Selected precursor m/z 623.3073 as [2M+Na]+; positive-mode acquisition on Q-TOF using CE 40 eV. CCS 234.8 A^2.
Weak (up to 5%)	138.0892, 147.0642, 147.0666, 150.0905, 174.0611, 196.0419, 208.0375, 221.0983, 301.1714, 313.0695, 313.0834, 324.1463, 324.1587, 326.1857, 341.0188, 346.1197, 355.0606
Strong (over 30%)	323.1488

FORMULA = C16H20N4O2
FRAGMENTS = 323.1488 C16H20N4NaO2+
SMILES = c12cc(O)ccc1CCN(C(=O)NCCc1cnn(C)c1)C2
